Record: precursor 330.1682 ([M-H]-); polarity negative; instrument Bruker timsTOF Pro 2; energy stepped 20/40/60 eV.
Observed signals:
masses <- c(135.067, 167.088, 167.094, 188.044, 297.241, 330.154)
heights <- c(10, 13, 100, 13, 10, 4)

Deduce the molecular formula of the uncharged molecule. C15H21N7O2. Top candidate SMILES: N(C(=O)N1CC(OC)C(c2c[nH]nn2)C1)c1ccnc(N(C)C)c1.
